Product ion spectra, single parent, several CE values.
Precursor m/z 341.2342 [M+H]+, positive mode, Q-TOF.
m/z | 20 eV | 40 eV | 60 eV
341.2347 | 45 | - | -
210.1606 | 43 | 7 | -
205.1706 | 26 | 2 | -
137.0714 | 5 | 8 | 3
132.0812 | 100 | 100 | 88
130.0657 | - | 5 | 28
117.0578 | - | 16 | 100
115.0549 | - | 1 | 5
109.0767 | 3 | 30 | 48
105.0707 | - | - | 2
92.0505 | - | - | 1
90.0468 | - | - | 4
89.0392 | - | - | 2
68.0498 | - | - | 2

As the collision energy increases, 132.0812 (C9H10N+) gives way to 117.0578 (C8H7N+) as the dominant ion.
1. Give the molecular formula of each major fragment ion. 210.1606 C11H20N3O+; 205.1706 C13H21N2+; 132.0812 C9H10N+; 130.0657 C9H8N+; 117.0578 C8H7N+; 109.0767 C6H9N2+
2. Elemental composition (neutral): C20H28N4O
3. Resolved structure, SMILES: Cc1n[nH]c(C)c1CC(=O)N(CC(C)C)C1CCCc2cccnc21
